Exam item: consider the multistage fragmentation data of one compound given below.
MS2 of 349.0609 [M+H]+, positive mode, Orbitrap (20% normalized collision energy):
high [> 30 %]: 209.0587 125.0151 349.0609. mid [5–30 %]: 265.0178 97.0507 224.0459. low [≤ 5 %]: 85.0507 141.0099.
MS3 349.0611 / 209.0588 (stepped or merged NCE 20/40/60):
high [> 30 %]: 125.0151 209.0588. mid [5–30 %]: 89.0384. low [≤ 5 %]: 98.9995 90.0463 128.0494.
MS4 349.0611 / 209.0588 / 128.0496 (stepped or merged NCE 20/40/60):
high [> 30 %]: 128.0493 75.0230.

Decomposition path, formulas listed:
C16H15Cl2N4O+, minus C7H5ClO gives C9H10ClN4+
1. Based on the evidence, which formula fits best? C16H14Cl2N4O
2. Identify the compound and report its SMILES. Clc1ccc(OCc2ccccc2Cl)c(CNc2ncn[nH]2)c1
